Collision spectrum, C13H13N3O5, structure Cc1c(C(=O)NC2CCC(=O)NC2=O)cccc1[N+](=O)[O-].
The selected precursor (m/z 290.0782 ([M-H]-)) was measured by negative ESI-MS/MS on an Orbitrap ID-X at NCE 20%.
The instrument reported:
mz 290.0776; relInt 999
mz 272.0671; relInt 274
mz 219.0769; relInt 71
mz 82.0293; relInt 64
mz 179.0456; relInt 61
mz 128.0348; relInt 49
mz 41.9981; relInt 38
mz 153.0300; relInt 29
